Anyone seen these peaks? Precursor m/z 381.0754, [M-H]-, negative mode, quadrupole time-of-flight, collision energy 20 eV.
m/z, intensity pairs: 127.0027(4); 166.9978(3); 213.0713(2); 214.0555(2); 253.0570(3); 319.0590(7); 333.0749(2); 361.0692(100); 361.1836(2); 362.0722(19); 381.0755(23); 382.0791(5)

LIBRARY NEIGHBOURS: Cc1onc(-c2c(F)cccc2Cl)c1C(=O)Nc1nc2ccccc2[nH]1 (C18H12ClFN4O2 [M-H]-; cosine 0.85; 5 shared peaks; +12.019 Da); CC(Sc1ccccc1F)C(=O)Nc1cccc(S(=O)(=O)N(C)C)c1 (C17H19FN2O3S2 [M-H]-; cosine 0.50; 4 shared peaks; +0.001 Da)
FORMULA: C17H19FN2O3S2
PRECURSOR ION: C17H18FN2O3S2-
FRAGMENTS: 361.0692 C17H17N2O3S2-; 166.9978 C8H4FOS-; 127.0027 C6H4FS-
NEUTRAL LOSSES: FH (hydrogen fluoride) to 361.0692
GROUPS: amide; sulfonamide; thioether; benzene ring; aryl fluoride
SMILES: Cc1ccc(NC(=O)CSc2ccccc2F)cc1S(=O)(=O)N(C)C
